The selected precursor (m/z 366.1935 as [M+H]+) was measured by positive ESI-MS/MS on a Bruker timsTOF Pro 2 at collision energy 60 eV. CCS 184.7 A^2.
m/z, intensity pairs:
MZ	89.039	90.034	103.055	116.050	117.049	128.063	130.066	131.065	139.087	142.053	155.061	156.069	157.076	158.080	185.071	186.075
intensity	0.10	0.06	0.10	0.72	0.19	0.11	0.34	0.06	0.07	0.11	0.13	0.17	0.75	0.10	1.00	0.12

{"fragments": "185.071 C11H9N2O+; 157.076 C10H9N2+; 156.069 C10H8N2+; 130.066 C9H8N+; 116.050 C8H6N+", "formula": "C20H23N5O2", "groups": "amide; benzene ring; morpholine; pyrazole", "smiles": "Cc1n[nH]c(C)c1C1COCCN1C(=O)c1ccc(-n2nccc2C)cc1"}
